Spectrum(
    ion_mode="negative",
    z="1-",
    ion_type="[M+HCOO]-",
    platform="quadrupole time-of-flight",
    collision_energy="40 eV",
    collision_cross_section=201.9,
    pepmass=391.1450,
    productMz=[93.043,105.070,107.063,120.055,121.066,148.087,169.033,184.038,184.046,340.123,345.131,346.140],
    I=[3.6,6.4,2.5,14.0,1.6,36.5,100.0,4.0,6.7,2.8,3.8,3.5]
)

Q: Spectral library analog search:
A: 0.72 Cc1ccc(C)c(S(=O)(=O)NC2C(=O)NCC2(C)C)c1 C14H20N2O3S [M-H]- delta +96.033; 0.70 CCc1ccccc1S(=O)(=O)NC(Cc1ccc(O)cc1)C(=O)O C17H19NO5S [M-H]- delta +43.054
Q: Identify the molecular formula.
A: C17H22N4O2S
Q: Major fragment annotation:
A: 184.046 C8H10NO2S-; 169.033 C8H9O2S-; 105.070 C8H9-
Q: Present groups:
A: sulfonamide; benzene ring; piperidine
Q: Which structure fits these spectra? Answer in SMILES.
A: CCc1ccccc1S(=O)(=O)N1CCC(Nc2cccnn2)CC1
Q: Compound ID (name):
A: N-[1-(2-ethylbenzenesulfonyl)piperidin-4-yl]pyridazin-3-amine
